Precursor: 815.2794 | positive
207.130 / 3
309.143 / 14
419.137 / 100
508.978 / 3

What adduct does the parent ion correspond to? [2M+Na]+
Identify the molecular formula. C20H21ClN6O
Structure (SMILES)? O=C(c1ccn(-c2ccccc2Cl)n1)N1CCCC(c2n[nH]c(C3CC3)n2)C1
Which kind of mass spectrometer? Bruker timsTOF Pro 2
Which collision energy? 60 eV
Collision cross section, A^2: 268.3
